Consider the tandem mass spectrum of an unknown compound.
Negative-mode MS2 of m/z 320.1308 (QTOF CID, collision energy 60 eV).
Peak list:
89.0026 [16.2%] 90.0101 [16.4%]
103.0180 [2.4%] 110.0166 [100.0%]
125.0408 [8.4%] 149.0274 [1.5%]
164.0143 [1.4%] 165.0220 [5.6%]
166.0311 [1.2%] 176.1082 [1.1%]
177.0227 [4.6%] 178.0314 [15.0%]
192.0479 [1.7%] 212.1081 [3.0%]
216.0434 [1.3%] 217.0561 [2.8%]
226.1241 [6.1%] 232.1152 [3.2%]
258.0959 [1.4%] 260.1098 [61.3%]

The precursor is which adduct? [M-H]-. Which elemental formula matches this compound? C17H20FNO4. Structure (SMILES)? COc1cc(C(=O)N2C(C(=O)O)CC3CCCCC32)ccc1F. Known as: 1-(4-fluoro-3-methoxybenzoyl)-octahydro-1H-indole-2-carboxylic acid.
